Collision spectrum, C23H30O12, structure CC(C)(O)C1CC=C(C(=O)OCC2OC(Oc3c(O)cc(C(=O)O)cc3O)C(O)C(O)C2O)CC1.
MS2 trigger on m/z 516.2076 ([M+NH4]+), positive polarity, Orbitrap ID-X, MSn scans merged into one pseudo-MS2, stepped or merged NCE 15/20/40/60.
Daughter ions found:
- tall: 93.070 149.096 167.107 311.149
- medium: 51.023 67.054 69.033 77.039 79.054 81.033 91.054 105.070 111.044 121.101 293.139 297.040
